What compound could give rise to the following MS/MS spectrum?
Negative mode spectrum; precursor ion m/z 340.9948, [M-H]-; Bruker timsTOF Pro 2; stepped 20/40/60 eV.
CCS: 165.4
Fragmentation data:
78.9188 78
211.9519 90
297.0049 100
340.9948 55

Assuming [M-H]-, subtracting the adduct gives 340.9948 + 1.0073 = 342.0021 Da for the neutral.
Elemental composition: C13H12BrFN2O3, +1.6 ppm, RDBE 8.
With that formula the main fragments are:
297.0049 C12H11BrFN2O-, loss of carbon dioxide (CO2)
211.9519 C8H4BrFN-, loss of C5H7NO3
78.9188 Br-, loss of C13H11FN2O3; bromide
Here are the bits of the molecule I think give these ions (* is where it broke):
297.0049 *C(CC)NC(=O)c1cc2c(F)c(Br)ccc2[nH]1
211.9519 *c1cc2c(F)c(Br)ccc2[nH]1
Record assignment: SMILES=c1(C(=O)NC(CC)C(=O)O)cc2c(F)c(Br)ccc2[nH]1; formula=C13H12BrFN2O3
